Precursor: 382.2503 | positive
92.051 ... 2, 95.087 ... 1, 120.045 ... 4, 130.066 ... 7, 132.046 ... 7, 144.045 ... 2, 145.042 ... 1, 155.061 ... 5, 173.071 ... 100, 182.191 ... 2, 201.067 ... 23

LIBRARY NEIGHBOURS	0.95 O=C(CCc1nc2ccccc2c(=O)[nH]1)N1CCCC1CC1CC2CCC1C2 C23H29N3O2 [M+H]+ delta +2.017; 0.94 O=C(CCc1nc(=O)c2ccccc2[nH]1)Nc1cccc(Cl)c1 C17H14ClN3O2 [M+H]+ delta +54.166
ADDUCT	[M+H]+
FORMULA	C23H31N3O2
FRAGMENTS	201.067 C11H9N2O2+; 173.071 C10H9N2O+; 155.061 C10H7N2+
GROUPS	amide, benzene ring, pyrrolidine, pyrimidine
SMILES	O=C(CCc1nc2ccccc2c(=O)[nH]1)N1CCCC1CCC1CCCCC1
INSTRUMENT	Bruker timsTOF Pro 2
COLLISION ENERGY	60 eV
CCS	202.3
